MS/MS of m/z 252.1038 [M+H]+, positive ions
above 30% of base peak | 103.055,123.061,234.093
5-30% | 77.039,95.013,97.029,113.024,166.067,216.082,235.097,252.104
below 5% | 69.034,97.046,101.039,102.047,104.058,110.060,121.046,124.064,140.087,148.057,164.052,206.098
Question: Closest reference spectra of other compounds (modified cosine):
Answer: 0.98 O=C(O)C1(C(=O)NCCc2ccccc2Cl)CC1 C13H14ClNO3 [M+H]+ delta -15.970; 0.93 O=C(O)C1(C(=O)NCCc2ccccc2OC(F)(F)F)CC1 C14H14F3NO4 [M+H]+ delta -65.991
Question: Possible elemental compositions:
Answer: C13H14FNO3 (+3.0 ppm), C9H13N7S (+4.8 ppm), C13H17NO2S (-5.9 ppm), C8H15ClFN5O (+6.4 ppm), C16H13NO2 (+7.5 ppm); 15 CHNOPSFCl formulas within 10 ppm
Question: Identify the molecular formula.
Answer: C13H14FNO3
Question: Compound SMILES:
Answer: O=C(O)C1(C(=O)NCCc2ccccc2F)CC1
Question: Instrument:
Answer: Bruker timsTOF Pro 2
Question: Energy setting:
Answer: 20/40/60 eV combined
Question: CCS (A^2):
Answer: 151.4
